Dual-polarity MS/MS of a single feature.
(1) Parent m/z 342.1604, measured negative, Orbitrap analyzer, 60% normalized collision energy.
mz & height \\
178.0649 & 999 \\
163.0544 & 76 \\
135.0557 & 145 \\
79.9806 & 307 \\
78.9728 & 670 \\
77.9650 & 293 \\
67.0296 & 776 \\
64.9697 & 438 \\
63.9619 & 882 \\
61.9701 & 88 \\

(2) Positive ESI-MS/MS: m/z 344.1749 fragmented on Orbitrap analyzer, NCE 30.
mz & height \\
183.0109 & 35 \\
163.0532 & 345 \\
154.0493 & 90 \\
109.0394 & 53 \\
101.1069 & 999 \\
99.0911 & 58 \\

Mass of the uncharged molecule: 343.1677 from 342.1604 as [M-H]-; 343.1676 from 344.1749 as [M+H]+.
- Proposed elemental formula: C14H25N5O3S
- Annotate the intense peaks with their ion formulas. from the [M-H]- precursor, 178.0649 C5H12N3O2S-; 78.9728 HNO2S-; 67.0296 C3H3N2-; 64.9697 HO2S-; 63.9619 O2S-
- Propose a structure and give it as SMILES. N1(C)CCN(S(=O)(=O)NC2CC(Cn3cccn3)CC2O)CC1
